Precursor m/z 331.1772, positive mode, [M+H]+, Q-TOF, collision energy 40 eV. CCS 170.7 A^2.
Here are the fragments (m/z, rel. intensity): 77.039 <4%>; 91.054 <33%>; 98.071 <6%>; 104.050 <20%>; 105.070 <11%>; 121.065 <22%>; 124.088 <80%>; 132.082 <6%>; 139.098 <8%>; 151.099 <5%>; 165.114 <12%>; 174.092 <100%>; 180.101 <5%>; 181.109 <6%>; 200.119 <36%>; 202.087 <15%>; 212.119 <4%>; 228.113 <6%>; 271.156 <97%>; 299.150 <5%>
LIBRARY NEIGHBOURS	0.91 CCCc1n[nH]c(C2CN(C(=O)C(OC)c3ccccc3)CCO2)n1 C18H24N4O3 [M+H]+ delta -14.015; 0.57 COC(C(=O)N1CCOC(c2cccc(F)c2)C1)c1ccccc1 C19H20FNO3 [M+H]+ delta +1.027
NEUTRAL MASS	330.1692
CANDIDATE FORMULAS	C17H22N4O3 (+2.2 ppm), C13H27FO8 (+2.8 ppm), C12H28F2N4S2 (-7.3 ppm); 39 CHNOPSFCl formulas within 10 ppm
FORMULA	C17H22N4O3
FRAGMENTS	271.156 C15H19N4O+, 174.092 C11H12NO+, 124.088 C6H10N3+
SMILES	CCc1n[nH]c(C2CN(C(=O)C(OC)c3ccccc3)CCO2)n1
